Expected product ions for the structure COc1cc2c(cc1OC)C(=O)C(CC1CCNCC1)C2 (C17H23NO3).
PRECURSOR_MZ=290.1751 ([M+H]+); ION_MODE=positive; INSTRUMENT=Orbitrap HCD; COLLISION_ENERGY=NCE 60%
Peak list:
82.0651 100
81.0698 97
205.0862 61
151.0754 56
69.0698 50
189.0912 47
79.0542 40
177.0912 33
96.0807 28
192.0783 23
55.0542 21
161.0599 21
98.0964 17
146.0727 17
188.0834 16
191.1068 16
174.0678 15
191.0705 14
203.1069 14
177.0549 13
